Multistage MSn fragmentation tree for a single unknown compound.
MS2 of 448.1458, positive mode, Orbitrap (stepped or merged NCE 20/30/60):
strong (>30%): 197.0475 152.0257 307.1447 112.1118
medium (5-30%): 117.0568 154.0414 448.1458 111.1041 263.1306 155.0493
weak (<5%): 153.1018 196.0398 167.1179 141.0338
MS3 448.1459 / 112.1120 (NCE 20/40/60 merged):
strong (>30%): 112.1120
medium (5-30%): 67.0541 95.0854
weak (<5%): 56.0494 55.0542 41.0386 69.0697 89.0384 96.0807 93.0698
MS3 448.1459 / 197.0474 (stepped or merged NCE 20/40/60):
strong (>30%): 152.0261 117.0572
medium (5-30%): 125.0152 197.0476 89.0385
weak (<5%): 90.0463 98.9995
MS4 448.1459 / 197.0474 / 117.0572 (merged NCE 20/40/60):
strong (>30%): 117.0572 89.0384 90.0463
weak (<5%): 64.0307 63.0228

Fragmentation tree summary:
C22H27ClN3O3S+, minus C15H13ClN2O3S gives C7H14N+
C22H27ClN3O3S+, minus C13H17NO2S gives C9H10ClN2O+, minus CH3ClNO gives C8H7N+
Question: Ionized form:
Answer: [M+H]+
Question: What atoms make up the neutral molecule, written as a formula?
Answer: C22H26ClN3O3S
Question: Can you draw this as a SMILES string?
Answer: Cc1cc(Cl)ccc1N(CC(=O)NN=C1CCCCCC1)S(=O)(=O)c1ccccc1
